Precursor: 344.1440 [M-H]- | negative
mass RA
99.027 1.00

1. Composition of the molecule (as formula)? C18H23N3O2S
2. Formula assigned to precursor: C18H22N3O2S-
3. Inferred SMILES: CCCc1nnsc1C(=O)NCC1(c2ccccc2)CCOCC1
4. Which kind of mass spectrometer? Orbitrap ID-X
5. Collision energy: NCE 20
